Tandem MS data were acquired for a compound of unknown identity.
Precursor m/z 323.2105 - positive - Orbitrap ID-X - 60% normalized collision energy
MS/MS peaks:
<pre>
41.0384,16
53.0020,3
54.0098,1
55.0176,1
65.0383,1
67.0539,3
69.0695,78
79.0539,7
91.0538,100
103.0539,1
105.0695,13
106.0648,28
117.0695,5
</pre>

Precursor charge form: [M+H]+. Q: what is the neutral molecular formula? C21H26N2O. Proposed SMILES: NC(CC(=O)N(Cc1ccccc1)C(C)C1CC1)c1ccccc1.
